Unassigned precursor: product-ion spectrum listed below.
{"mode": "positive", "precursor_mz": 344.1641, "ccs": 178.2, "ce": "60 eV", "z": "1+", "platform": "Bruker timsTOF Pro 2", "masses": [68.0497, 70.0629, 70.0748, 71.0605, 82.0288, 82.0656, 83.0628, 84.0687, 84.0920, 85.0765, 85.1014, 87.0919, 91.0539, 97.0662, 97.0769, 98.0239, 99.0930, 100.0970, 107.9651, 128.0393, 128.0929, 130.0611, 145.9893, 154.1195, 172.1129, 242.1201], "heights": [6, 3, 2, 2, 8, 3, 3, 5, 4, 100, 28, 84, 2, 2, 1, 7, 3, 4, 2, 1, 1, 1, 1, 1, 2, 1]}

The [M+H]+ assignment implies a neutral mass of 344.1641 - 1.0073 = 343.1568 Da.
Mass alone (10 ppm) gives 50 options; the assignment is C15H25N3O4S, error +0.7 ppm, RDBE 5.
Fragment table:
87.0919 C4H11N2+, loss of C11H15NO4S
85.1014 C6H13+, loss of C9H13N3O4S
85.0765 C4H9N2+, loss of C11H17NO4S
84.0920 C6H12+, loss of C9H14N3O4S
84.0687 C4H8N2+, loss of C11H18NO4S
82.0656 C5H8N+, loss of C10H18N2O4S
82.0288 C4H4NO+, loss of C11H22N2O3S
68.0497 C4H6N+, loss of C11H20N2O4S
With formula C15H25N3O4S, the structure that explains the spectrum is CC(C)C(C)(C)C(=O)N1CCN(S(=O)(=O)Cc2ccon2)CC1.
